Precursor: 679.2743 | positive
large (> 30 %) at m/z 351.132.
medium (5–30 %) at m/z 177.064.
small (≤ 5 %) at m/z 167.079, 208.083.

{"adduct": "[2M+Na]+", "formula": "C18H20N2O4", "fragments": "351.132 C18H20N2NaO4+, 177.064 C7H10N2NaO2+, 167.079 C6H12N2NaO2+", "smiles": "COC1CC(C(N)=O)N(C(=O)COc2ccc3ccccc3c2)C1", "instrument": "Bruker timsTOF Pro 2", "collision_energy": "stepped 20/40/60 eV", "ccs": "245.4"}
